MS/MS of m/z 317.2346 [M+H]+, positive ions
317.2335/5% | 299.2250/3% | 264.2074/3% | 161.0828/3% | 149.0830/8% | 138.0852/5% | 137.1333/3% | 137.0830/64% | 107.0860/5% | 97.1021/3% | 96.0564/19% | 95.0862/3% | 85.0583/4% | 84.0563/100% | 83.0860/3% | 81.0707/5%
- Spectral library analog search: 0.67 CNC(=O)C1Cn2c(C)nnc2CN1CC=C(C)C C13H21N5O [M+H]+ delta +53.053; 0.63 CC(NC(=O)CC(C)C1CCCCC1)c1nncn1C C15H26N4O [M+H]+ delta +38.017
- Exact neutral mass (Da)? 316.2263
- Formula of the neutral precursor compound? C18H28N4O
- Major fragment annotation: 137.0830 C6H9N4+, 96.0564 C4H6N3+, 84.0563 C3H6N3+
- Assign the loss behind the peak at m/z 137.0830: C12H20O
- Contained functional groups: amide; nitrile; pyrazole
- Identify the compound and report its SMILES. CC(C)(C)C1CCC(CC(=O)Nc2ccn(CCC#N)n2)CC1
- MS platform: Bruker timsTOF Pro 2
- CE: 40 eV
- CCS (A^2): 190.2
